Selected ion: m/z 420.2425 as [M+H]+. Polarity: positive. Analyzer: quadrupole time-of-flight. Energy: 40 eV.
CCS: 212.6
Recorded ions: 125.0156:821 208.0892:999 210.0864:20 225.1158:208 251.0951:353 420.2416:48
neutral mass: 419.2340
fragments: 251.0951 C13H16ClN2O+, 208.0892 C12H15ClN+, 125.0156 C7H6Cl+
formula: C23H34ClN3O2
smiles: O=C(NC1CCN(Cc2ccc(Cl)cc2)CC1)NC1CCC2(CCOCC2)CC1
name: 3-{1-[(4-chlorophenyl)methyl]piperidin-4-yl}-1-{3-oxaspiro[5.5]undecan-9-yl}urea
